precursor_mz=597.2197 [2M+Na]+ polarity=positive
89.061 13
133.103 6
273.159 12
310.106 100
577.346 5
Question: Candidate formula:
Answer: C16H17NO4
Question: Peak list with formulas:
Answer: 133.103 C10H13+
Question: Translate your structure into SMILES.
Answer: Cc1cccc(C(C)(C)NC(=O)c2cc(C(=O)O)co2)c1
Question: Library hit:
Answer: 5-{[2-(3-methylphenyl)propan-2-yl]carbamoyl}furan-3-carboxylic acid
Question: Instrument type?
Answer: Bruker timsTOF Pro 2
Question: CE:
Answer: 20/40/60 eV combined
Question: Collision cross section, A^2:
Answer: 225.5
